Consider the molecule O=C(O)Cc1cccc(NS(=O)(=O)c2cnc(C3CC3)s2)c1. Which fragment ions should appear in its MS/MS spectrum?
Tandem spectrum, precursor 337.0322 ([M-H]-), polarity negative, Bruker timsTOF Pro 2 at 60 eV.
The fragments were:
Mass | 94.9837 | 104.0499 | 105.0589 | 123.0144 | 124.0222 | 160.0219 | 161.0300
Relative | 24 | 27 | 50 | 28 | 999 | 25 | 56
CCS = 176.1
